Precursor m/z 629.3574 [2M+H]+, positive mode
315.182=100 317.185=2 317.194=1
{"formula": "C17H22N4O2", "fragments": "315.182 C17H23N4O2+", "instrument": "Bruker timsTOF Pro 2", "collision_energy": "20 eV", "ccs": "242.8"}
